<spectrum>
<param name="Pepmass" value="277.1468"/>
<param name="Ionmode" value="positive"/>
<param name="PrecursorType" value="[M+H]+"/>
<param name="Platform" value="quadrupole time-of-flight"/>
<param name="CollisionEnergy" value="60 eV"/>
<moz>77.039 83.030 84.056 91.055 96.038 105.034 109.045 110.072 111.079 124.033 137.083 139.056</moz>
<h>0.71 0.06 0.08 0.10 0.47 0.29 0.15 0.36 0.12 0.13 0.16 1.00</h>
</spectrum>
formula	C14H17FN4O
smiles	COc1ccc(CN2CCn3c(C)nnc3C2)cc1F
name	7-[(3-fluoro-4-methoxyphenyl)methyl]-3-methyl-5H,6H,7H,8H-[1,2,4]triazolo[4,3-a]pyrazine
